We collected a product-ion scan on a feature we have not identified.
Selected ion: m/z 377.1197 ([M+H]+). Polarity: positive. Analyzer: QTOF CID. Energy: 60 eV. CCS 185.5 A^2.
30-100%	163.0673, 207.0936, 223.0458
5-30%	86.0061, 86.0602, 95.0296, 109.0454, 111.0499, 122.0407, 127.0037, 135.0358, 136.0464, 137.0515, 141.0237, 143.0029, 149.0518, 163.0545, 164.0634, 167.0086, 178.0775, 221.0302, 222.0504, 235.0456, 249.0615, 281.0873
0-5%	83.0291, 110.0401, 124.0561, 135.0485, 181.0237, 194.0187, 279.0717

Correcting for [M+H]+, the parent compound comes out at 377.1197 - 1.0073 = 376.1124 Da.
Candidates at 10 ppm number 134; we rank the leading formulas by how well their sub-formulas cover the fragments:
C16H17FN6O2S +1.7 ppm, 100%
C14H22FN4O3PS -2.7 ppm, 100%
C14H19F2N4O4P +3.3 ppm, 100%
C13H18F2N6O3S -1.3 ppm, 99%
C15H19ClF2N4O3 +2.8 ppm, 99%
Both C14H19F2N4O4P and C16H17FN6O2S rationalize the MS/MS pattern to the same extent, and the correct formula is C16H17FN6O2S (+1.7 ppm, RDBE 11).
Interpreting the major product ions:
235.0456 C10H8FN4S+, loss of C6H10N2O2
223.0458 C9H8FN4S+, loss of C7H10N2O2
221.0302 C9H6FN4S+, loss of C7H12N2O2
164.0634 C8H7FN3+, loss of C8H11N3O2S
95.0296 C6H4F+, loss of C10H14N6O2S
Parts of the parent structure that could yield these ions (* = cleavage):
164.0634 *c1nnc(*)n1-c1cccc(F)c1
95.0296 *c1cccc(F)c1
Answer: C16H17FN6O2S, Cc1nc(CSc2nnc(N3CCOCC3)n2-c2cccc(F)c2)no1
